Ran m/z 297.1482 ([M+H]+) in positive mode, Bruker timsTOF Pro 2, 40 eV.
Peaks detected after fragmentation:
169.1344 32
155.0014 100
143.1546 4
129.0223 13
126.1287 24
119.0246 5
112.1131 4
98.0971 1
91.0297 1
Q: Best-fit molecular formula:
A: C14H21ClN4O
Q: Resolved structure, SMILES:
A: CN1CCC(C)(CNC(=O)Nc2cncc(Cl)c2)CC1
